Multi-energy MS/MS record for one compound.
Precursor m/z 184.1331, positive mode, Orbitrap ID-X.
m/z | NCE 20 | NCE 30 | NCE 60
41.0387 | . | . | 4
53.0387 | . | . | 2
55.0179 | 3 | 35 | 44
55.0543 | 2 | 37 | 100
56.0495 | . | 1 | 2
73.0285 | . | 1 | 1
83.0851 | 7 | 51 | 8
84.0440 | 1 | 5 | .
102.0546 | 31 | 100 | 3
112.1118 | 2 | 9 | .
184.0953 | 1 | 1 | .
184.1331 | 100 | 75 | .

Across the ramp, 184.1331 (C10H18NO2+) is the base peak at the low end and 55.0543 (C4H7+) at the high end.
1. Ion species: [M+H]+
2. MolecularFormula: C10H17NO2
3. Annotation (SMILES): C1CCCC(N2CC(C(=O)O)C2)C1
